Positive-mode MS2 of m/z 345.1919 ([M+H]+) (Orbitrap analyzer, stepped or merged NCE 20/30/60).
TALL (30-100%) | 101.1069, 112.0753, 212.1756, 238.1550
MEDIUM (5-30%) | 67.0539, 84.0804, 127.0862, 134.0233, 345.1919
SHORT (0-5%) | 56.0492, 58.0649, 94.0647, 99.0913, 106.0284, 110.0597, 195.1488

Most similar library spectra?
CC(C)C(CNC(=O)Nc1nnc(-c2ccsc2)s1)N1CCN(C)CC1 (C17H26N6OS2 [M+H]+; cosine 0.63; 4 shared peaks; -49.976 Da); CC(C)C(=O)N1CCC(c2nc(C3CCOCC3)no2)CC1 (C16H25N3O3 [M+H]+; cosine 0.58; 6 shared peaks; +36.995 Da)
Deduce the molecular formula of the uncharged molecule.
C18H24N4O3
PRECURSOR_FORMULA:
C18H25N4O3+
Structure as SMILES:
CN1CCN(C(=O)C2CCN(C(=O)c3cc4occc4[nH]3)CC2)CC1
